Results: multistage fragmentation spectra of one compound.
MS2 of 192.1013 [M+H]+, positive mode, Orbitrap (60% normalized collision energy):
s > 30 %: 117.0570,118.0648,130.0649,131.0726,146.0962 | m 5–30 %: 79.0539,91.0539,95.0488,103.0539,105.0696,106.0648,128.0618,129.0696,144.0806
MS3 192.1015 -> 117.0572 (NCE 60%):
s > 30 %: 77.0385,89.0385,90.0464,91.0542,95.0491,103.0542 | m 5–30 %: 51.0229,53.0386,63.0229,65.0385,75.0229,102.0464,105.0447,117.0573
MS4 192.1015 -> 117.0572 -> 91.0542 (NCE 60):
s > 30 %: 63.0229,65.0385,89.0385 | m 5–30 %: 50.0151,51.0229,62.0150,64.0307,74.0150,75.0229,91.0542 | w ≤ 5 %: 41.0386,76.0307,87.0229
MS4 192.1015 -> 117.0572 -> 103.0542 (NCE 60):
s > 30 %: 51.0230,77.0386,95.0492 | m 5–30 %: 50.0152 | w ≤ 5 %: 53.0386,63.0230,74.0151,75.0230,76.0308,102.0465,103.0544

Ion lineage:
C11H14NO2+ -(C3H7O2)-> C8H7N+ -(CN)-> C7H7+
C11H14NO2+ -(C3H7O2)-> C8H7N+ -(N)-> C8H7+
{"formula": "C11H13NO2", "smiles": "CC1CC(C(=O)O)c2ccccc2N1"}
